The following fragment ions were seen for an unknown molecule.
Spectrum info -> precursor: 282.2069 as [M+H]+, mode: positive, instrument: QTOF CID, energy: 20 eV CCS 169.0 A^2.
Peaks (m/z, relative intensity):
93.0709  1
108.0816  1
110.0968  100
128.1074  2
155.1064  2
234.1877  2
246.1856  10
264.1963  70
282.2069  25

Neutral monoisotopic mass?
281.1991
Formula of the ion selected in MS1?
C16H28NO3+
Which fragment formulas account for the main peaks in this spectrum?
264.1963 C16H26NO2+; 246.1856 C16H24NO+; 110.0968 C7H12N+
Can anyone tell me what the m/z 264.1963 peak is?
C16H26NO2+
What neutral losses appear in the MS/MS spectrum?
H2O (water) to 264.1963; H4O2 (two waters) to 246.1856
Best-fit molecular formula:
C16H27NO3
Degree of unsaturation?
4
functional_groups:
amide; alcohol; pyrrolidine
Structure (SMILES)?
O=C(CCCC1CCOCC1)N1CCC(O)(C2CC2)C1
